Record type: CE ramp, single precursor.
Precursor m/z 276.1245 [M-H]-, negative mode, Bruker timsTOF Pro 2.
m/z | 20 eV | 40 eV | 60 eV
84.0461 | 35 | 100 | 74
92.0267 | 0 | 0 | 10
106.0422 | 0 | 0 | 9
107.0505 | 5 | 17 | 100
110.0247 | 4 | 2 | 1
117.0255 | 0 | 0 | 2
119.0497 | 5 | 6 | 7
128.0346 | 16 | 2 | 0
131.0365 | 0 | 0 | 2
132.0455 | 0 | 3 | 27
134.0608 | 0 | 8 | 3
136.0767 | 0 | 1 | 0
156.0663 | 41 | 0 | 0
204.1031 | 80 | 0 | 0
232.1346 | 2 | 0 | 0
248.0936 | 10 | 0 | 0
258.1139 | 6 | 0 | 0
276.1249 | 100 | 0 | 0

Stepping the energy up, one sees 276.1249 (C15H18NO4-) lose its lead to 107.0505 (C7H7O-).
Dominant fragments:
248.0936 C13H14NO4-, 204.1031 C12H14NO2-, 132.0455 C8H6NO-, 128.0346 C5H6NO3-, 107.0505 C7H7O-, 84.0461 C4H6NO-
Formula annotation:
C15H19NO4
Canonical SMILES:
CCOc1cc(C)ccc1CNC(=O)C1CC1C(=O)O
